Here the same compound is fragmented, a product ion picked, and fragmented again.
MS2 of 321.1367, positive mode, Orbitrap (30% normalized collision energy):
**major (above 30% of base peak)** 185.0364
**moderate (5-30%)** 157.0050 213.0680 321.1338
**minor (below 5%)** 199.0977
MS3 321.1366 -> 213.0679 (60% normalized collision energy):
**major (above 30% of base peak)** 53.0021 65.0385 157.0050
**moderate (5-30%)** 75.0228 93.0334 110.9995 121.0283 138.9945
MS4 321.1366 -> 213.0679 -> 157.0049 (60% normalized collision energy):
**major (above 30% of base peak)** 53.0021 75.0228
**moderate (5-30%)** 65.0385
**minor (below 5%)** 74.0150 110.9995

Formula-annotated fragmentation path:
C17H22ClN2O2+ -(C6H8N2)-> C11H14ClO2+ -(C4H8)-> C7H6ClO2+
{"adduct": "[M+H]+", "formula": "C17H21ClN2O2", "smiles": "CCOc1cc(CNCc2ccccn2)cc(Cl)c1OCC"}
